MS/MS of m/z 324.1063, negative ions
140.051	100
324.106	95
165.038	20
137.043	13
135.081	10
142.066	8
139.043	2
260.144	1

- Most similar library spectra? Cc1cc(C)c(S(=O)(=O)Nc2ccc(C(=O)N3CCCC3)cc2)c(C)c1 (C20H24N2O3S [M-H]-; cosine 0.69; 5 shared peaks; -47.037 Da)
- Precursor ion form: [M-H]-
- Provide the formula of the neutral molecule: C19H19NO2S
- Which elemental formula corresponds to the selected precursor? C19H18NO2S-
- Can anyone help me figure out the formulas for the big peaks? 165.038 C9H9OS-, 142.066 C10H8N-, 140.051 C10H6N-, 137.043 C8H9S-
- Report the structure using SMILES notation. c1(C)cc(C)cc(C)c1S(=O)(=O)Nc1cccc2ccccc12
- Instrument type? Orbitrap ID-X, MSn scans merged into one pseudo-MS2
- Collision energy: stepped or merged NCE 20/40/60
